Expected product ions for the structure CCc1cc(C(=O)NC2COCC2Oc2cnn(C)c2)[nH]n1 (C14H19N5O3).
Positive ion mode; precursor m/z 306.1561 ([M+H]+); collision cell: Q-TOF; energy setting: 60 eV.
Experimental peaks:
Intense, 30-100%: [123.0559 [C6H7N2O+]]
Moderate, 5-30%: [108.0325, 122.0723 [C6H8N3+]]
Faint, 0-5%: [111.0561 [C5H7N2O+]]
